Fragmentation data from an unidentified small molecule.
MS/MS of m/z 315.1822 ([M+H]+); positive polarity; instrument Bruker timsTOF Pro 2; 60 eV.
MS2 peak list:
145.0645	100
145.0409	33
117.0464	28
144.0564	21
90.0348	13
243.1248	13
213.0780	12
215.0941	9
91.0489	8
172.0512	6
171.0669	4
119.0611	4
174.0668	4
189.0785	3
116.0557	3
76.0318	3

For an [M+H]+ ion, the uncharged species has mass 315.1822 - 1.0073 = 314.1749 Da.
For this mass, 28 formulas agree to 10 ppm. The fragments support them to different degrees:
C10H22N10S -0.1 ppm, 75%
C17H22N4O2 +2.1 ppm, 96%
C10H19FN10O +7.0 ppm, 73%
C15H21F3N4 +9.8 ppm, 74%
C17H22N4O2 is favoured by the fragmentation data (+2.1 ppm; RDBE 9).
What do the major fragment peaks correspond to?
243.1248 C13H15N4O+, loss of C4H8O
215.0941 C11H11N4O+, loss of C6H12O
213.0780 C11H9N4O+, loss of C6H14O
189.0785 C9H9N4O+, loss of C8H14O
174.0668 C9H8N3O+, loss of C8H15NO
172.0512 C9H6N3O+, loss of C8H17NO
171.0669 C9H7N4+, loss of C8H16O2
144.0564 C8H6N3+, loss of C9H17NO2
90.0348 C6H4N+, loss of C11H19N3O2
Substructures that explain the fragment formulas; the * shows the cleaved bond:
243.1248 *C(NC(=O)c1cccc(-n2cncn2)c1)C(*)(C)C
215.0941 *CC(*)NC(=O)c1cccc(-n2cncn2)c1
213.0780 *CC(*)NC(=O)c1cccc(-n2cncn2)c1
189.0785 *NC(=O)c1cccc(-n2cncn2)c1
Note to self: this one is COC1(C)CC(NC(=O)c2cccc(-n3cncn3)c2)C1(C)C, C17H22N4O2.
